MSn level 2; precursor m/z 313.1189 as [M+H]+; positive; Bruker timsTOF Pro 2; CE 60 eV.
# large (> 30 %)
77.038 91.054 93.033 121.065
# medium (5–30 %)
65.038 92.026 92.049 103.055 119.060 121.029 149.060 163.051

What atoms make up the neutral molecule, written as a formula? C17H16N2O4
Putative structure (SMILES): c1ccc(OCC)cc1C(=O)Nc1ccc2c(c1)oc(=O)n2C
